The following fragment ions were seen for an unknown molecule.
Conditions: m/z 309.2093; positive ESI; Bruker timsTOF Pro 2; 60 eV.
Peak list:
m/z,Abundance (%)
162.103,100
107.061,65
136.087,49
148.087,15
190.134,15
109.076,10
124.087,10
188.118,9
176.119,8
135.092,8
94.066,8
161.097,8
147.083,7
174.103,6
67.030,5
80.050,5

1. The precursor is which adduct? [M+H]+
2. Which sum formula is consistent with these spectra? C16H25FN4O
3. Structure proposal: Cc1cc(C)nc(N2CCCC(N(C)C(=O)C(C)(C)F)C2)n1
